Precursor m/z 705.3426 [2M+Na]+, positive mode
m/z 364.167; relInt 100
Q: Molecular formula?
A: C16H27N3O3S
Q: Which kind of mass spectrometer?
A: Bruker timsTOF Pro 2
Q: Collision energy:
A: 20 eV
Q: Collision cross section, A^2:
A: 255.1
